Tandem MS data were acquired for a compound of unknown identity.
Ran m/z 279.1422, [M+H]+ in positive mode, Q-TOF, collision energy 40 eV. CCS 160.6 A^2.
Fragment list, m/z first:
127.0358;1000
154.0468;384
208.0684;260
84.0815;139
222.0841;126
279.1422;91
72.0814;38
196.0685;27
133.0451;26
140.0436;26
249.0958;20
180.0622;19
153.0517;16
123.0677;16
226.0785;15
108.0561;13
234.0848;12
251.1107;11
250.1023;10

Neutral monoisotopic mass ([M+H]+): 279.1422 - 1.0073 = 278.1349 Da
Accurate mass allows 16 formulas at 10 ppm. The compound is C14H16F2N4 (+2.2 ppm, 8 rings plus double bonds).
Assign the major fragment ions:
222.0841 C11H10F2N3+, loss of C3H7N
208.0684 C10H8F2N3+, loss of C4H9N
127.0358 C7H5F2+, loss of C7H12N4
84.0815 C5H10N+, loss of C9H7F2N3
72.0814 C4H10N+, loss of C10H7F2N3
Structural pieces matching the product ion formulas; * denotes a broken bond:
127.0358 *Cc1c(F)cccc1F
84.0815 *CCN(C*)CC
Solution: 3-[(2,6-difluorophenyl)methyl]-7-ethyl-5H,6H,7H,8H-[1,2,4]triazolo[4,3-a]pyrazine (C14H16F2N4), SMILES c1(F)cccc(F)c1Cc1nnc2n1CCN(CC)C2.
